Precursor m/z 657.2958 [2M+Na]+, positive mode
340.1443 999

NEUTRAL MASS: 317.1540
FORMULA: C17H20FN3O2
INSTRUMENT: Bruker timsTOF Pro 2
COLLISION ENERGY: 20/40/60 eV combined
CCS: 252.7
